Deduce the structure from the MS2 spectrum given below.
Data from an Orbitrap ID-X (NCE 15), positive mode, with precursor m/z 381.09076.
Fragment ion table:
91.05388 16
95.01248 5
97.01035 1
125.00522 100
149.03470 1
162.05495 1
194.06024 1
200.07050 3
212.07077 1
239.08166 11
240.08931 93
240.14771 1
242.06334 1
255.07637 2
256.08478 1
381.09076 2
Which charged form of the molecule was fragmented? [M+H]+
Composition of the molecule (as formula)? C20H16N2O4S
Give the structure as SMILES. O=S(=O)(c1ccccc1)c1nc(-c2ccco2)oc1NCc1ccccc1
